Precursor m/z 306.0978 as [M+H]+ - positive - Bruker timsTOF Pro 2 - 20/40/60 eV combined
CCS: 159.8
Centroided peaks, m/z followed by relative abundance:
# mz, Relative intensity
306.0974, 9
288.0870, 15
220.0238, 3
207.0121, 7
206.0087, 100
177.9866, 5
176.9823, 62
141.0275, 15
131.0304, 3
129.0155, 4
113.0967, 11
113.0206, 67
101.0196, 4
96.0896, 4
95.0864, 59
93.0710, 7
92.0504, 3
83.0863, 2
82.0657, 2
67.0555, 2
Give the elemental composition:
C13H17F2NO3S
Identify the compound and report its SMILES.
O=S(=O)(NCC1CCOC(C)C1)c1cc(F)ccc1F
